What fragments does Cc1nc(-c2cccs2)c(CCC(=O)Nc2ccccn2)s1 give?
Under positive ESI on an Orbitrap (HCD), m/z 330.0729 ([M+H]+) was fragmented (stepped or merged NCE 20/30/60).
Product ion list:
Product m/z	norm. int.	Ion
95.0603	59	C5H7N2+
96.0443	7
109.0106	3	C6H5S+
134.0186	2
149.0709	4	C8H9N2O+
152.9828	57
166.9986	2
191.0638	5
194.0093	54	C9H8NS2+
218.0095	7	C11H8NS2+
236.0199	68	C11H10NOS2+
312.0626	5	C16H14N3S2+
330.0729	100	C16H16N3OS2+
